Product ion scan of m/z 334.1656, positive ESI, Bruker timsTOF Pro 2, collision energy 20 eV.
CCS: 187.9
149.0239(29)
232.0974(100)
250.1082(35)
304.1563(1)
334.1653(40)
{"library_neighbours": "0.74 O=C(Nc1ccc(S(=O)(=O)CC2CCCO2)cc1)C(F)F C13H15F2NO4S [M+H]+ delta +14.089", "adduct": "[M+H]+", "neutral_mass": "333.1576", "formula": "C18H23NO5", "fragments": "250.1082 C13H16NO4+, 232.0974 C13H14NO3+, 149.0239 C8H5O3+", "rdbe": "8", "smiles": "N1(C(=O)c2ccc(C(=O)O)cc2)CCC(OC2CCOCC2)CC1"}
